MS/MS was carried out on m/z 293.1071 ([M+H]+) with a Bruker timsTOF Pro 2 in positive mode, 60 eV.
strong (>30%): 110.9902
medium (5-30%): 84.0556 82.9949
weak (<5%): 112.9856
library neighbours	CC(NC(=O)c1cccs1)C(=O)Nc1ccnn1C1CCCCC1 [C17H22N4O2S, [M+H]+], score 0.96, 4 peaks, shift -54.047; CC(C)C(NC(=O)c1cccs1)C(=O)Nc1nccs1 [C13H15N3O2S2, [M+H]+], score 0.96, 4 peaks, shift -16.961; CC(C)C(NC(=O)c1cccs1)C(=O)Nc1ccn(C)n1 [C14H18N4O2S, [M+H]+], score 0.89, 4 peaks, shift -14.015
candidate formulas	C14H22Cl2O2 (+0.5 ppm), C8H19F2N2O5P (-0.5 ppm), C13H16N4O2S (+1.5 ppm); 40 CHNOPSFCl formulas within 10 ppm
formula	C13H16N4O2S
precursor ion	C13H17N4O2S+
groups	amide, thiophene, pyrazole
smiles	CC(C)n1nccc1NC(=O)CNC(=O)c1cccs1
name	N-[1-(propan-2-yl)-1H-pyrazol-5-yl]-2-[(thiophen-2-yl)formamido]acetamide
